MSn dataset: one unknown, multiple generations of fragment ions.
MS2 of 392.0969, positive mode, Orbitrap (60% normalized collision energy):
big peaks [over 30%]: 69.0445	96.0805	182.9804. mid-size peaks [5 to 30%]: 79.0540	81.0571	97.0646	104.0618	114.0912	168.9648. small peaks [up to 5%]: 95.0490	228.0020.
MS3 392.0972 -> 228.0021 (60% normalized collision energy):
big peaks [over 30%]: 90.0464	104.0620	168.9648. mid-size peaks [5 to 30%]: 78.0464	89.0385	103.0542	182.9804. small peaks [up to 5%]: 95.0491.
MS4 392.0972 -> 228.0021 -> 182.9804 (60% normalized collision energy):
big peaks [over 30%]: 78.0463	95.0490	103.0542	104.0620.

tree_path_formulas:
C18H23BrN3O2+ -(C9H12N2O)-> C9H11BrNO+ -(CH3NO)-> C8H8Br+
Adduct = [M+H]+
Formula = C18H22BrN3O2
Smiles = O=C(CCc1cccc(Br)c1)NC1CC(Cn2ccnc2)CC1O
